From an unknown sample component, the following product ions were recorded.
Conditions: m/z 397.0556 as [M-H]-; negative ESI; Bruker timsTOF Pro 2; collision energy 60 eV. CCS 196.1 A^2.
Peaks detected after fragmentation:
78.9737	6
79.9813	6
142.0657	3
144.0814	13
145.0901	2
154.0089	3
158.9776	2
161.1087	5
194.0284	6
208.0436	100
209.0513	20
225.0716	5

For [M-H]- the neutral molecule weighs 397.0556 + 1.0073 = 398.0629.
Filtering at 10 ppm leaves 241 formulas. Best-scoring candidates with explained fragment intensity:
C13H17ClF2N4O4S +0.4 ppm, 100%
C14H15FN6O3S2 -0.6 ppm, 100%
C12H18N2O11S -0.6 ppm, 100%
C18H20Cl2N2O2S +1.6 ppm, 100%
Fragment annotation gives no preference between C18H20Cl2N2O2S and C12H18N2O11S; C18H20Cl2N2O2S is the formula (+1.6 ppm, RDBE 9).
Reading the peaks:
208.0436 C10H10NO2S-, loss of C8H9Cl2N
194.0284 C9H8NO2S-, loss of C9H11Cl2N
144.0814 C10H10N-, loss of C8H9Cl2NO2S
142.0657 C10H8N-, loss of C8H11Cl2NO2S
79.9813 H2NO2S-, loss of C18H17Cl2N
78.9737 HNO2S-, loss of C18H18Cl2N
Matched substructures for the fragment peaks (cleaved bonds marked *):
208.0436 *C1CCCc2ccc(S(N)(=O)=O)cc21
194.0284 *CCCc1ccc(S(N)(=O)=O)cc1*
144.0814 *NC1CCCc2ccc(*)cc21
142.0657 *NC1CCCc2ccc(*)cc21
Best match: c1c(Cl)cc(CCNC2CCCc3ccc(S(N)(=O)=O)cc32)cc1Cl [C18H20Cl2N2O2S]
